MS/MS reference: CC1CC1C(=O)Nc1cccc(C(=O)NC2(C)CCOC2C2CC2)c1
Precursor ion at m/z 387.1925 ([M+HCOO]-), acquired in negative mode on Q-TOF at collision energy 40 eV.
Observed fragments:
341.188 100 = C20H25N2O3- | 259.146 25 = C15H19N2O2- | 174.092 14 = C11H12NO- | 271.146 2 = C16H19N2O2- | 92.051 2 = C6H6N-
